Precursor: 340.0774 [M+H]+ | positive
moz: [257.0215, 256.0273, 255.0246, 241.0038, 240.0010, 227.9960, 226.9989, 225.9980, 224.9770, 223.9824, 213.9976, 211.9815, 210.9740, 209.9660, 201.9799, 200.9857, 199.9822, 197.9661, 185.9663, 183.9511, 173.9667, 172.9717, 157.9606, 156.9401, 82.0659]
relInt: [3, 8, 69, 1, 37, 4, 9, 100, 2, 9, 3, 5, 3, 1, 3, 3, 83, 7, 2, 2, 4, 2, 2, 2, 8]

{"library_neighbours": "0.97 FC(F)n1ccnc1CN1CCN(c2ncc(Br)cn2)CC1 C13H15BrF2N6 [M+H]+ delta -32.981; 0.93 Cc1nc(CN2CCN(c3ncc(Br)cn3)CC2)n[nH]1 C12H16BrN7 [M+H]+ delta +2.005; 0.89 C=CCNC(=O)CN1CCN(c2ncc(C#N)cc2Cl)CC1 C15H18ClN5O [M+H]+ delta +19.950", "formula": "C13H18BrN5O", "smiles": "n1cc(Br)cnc1N1CCN(CC(=O)NC2CC2)CC1", "instrument": "Bruker timsTOF Pro 2", "collision_energy": "40 eV", "ccs": "175.0"}
